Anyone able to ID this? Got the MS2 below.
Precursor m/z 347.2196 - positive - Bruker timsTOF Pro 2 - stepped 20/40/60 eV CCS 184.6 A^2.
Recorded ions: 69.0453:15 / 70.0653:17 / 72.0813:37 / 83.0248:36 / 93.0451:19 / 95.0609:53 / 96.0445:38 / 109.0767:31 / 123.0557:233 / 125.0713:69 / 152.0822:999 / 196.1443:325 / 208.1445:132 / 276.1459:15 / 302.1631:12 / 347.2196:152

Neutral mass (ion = [M+H]+): 347.2196 - 1.0073 = 346.2123 Da.
formula_candidates=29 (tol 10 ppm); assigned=C17H26N6O2; error=+1.7 ppm; rdbe=8
Fragment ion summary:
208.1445 C11H18N3O+, loss of C6H9N3O
196.1443 C10H18N3O+, loss of C7H9N3O
152.0822 C7H10N3O+, loss of C10H17N3O
125.0713 C6H9N2O+, loss of C11H18N4O
123.0557 C6H7N2O+, loss of C11H20N4O
95.0609 C5H7N2+, loss of C12H20N4O2
72.0813 C4H10N+, loss of C13H17N5O2
Structure: CCN1CCOC(CNc2nc(C)cc(OC)n2)C1c1cnn(C)c1 (C17H26N6O2).
Stereochemistry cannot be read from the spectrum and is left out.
